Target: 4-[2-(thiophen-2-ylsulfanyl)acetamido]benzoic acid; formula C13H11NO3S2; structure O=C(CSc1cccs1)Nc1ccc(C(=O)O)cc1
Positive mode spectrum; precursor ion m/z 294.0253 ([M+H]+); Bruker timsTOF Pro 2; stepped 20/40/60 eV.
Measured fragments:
120.044 100
128.983 68
138.055 43
121.029 22
85.010 19
91.054 18
92.049 14
94.065 14
175.039 12
77.038 8
130.979 7
122.097 7
178.051 6
119.050 5
CCS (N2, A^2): 166.5
